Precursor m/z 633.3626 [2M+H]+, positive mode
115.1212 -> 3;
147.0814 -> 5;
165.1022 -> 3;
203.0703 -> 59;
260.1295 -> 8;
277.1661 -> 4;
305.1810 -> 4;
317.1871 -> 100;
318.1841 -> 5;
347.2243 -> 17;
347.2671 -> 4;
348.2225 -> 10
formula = C18H24N2O3
fragments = 317.1871 C18H25N2O3+, 260.1295 C15H18NO3+, 203.0703 C12H11O3+, 147.0814 C10H11O+, 115.1212 C6H15N2+
rdbe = 8
smiles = CC1CN(C(=O)C2CC2c2ccc3c(c2)OCCO3)CC(C)N1
name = 1-[2-(2,3-dihydro-1,4-benzodioxin-6-yl)cyclopropanecarbonyl]-3,5-dimethylpiperazine
instrument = Bruker timsTOF Pro 2
collision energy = stepped 20/40/60 eV
ccs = 253.8
